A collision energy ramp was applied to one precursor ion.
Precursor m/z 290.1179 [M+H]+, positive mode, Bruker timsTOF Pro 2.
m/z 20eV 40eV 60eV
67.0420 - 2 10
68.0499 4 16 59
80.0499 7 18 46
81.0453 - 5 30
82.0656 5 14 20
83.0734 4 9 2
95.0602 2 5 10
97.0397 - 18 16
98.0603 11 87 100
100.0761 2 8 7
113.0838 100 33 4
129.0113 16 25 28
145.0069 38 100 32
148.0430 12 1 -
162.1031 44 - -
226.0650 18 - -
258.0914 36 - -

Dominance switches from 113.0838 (C6H11NO+) to 98.0603 (C5H8NO+) across the collision energy range.
- Annotated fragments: 258.0914 C10H16N3O3S+; 226.0650 C9H12N3O2S+; 148.0430 C5H10NO2S+; 145.0069 C4H5N2O2S+; 129.0113 C4H5N2OS+; 113.0838 C6H11NO+; 98.0603 C5H8NO+; 82.0656 C5H8N+
- Top-ranked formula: C11H19N3O4S
- Enter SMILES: COCC1CC(OC)CN1S(=O)(=O)c1cnn(C)c1
- Molecule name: 4-{[(2S,4S)-4-methoxy-2-(methoxymethyl)pyrrolidin-1-yl]sulfonyl}-1-methyl-1H-pyrazole
